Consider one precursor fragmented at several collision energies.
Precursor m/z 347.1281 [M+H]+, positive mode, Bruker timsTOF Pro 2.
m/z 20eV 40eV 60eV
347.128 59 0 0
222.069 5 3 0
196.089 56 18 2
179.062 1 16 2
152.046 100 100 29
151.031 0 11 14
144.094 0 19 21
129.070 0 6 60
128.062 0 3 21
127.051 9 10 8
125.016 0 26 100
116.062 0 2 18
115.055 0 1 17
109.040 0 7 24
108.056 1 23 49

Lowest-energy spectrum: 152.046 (C6H6N3O2+) on top. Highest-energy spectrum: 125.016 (C7H6Cl+) on top.
{"formula": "C17H19ClN4O2", "smiles": "COc1nccc(NC(=O)N2CCC(c3ccc(Cl)cc3)CC2)n1"}
